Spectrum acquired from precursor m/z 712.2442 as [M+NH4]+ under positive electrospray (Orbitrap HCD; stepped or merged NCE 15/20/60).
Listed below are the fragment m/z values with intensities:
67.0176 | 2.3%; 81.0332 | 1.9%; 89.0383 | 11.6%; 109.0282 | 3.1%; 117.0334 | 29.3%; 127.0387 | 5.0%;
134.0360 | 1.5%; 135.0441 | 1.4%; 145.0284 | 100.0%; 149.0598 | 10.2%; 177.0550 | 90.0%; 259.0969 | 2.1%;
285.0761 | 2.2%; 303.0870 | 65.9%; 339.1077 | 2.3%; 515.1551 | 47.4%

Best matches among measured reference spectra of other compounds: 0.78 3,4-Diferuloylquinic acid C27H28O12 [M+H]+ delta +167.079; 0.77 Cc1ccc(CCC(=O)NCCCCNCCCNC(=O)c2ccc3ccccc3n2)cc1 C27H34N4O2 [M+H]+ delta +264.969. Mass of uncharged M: 694.2109. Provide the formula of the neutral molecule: C32H38O17. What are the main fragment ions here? 515.1551 C26H27O11+; 303.0870 C16H15O6+; 177.0550 C10H9O3+; 149.0598 C9H9O2+; 145.0284 C9H5O2+; 127.0387 C6H7O3+; 117.0334 C8H5O+; 89.0383 C7H5+. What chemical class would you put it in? Hydroxycinnamic acids and derivatives. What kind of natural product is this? Shikimates and Phenylpropanoids / Phenylpropanoids (C6-C3) / Cinnamic acids and derivatives. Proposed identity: helonioside A. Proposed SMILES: COc1cc(C=CC(=O)OCC2OC(CO)(OC3OC(CO)C(O)C(O)C3O)C(OC(=O)C=Cc3ccc(O)c(OC)c3)C2O)ccc1O.
